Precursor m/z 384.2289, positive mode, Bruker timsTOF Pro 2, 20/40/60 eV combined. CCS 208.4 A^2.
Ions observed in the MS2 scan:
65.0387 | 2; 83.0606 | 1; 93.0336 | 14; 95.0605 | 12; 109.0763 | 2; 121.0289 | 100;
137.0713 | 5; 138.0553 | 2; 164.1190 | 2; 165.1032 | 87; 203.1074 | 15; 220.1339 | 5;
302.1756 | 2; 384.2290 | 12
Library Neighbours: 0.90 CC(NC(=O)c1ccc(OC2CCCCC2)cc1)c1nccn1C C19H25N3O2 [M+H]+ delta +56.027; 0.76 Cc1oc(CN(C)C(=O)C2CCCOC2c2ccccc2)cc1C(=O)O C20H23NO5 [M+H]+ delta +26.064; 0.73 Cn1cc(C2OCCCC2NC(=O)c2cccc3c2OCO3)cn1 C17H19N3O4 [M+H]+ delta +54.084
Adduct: [M+H]+
Neutral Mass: 383.2209
Candidate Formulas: C15H29N9OS (+0.1 ppm), C22H29N3O3 (+1.9 ppm), C19H30F5NO (-8.2 ppm); 48 CHNOPSFCl formulas within 10 ppm
Formula: C22H29N3O3
Fragments: 203.1074 C13H15O2+; 165.1032 C9H13N2O+; 121.0289 C7H5O2+; 95.0605 C5H7N2+; 93.0336 C6H5O+
Smiles: Cn1cc(C2OCCCC2NC(=O)c2ccc(OC3CCCCC3)cc2)cn1
Name: 4-(cyclohexyloxy)-N-[(2R,3S)-2-(1-methyl-1H-pyrazol-4-yl)oxan-3-yl]benzamide
